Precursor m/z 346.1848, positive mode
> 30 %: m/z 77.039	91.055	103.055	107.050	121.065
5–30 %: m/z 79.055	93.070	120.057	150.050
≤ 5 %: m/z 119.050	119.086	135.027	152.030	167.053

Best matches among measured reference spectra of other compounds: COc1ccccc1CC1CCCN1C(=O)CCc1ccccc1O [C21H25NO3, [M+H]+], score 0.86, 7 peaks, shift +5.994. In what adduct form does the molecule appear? [M+H]+. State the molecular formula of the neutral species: C20H27NO2S. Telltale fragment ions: 91.055 = benzyl/tropylium; 77.039 = phenyl. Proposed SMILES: CC(C)COc1cccc(CNC(C)c2ccc(S(C)=O)cc2)c1. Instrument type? Bruker timsTOF Pro 2. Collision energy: 60 eV.
